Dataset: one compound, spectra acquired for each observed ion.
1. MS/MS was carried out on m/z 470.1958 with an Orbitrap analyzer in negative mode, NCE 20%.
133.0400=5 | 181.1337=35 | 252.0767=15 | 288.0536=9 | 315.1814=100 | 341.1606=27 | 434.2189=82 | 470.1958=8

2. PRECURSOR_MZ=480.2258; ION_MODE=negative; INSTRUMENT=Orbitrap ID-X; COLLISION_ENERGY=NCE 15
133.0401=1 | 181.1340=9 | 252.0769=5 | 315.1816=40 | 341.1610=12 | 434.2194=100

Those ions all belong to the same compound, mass 435.2264 from 470.1958 as [M+Cl]-; 435.2276 from 480.2258 as [M+HCOO]-.
Question: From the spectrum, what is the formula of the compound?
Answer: C24H29N5O3
Question: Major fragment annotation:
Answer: from the [M+HCOO]- precursor, 434.2194 C24H28N5O3-; 341.1610 C18H21N4O3-; 315.1816 C17H23N4O2-; 252.0769 C14H10N3O2-; 181.1340 C10H17N2O-
Question: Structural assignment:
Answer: O=C(Nc1ccccc1)Nc1ccc(NC(=O)N2CCCC(C(=O)NCC3CC3)C2)cc1
Question: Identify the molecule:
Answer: N3-(CYCLOPROPYLMETHYL)-N1-{4-[(PHENYLCARBAMOYL)AMINO]PHENYL}PIPERIDINE-1,3-DICARBOXAMIDE
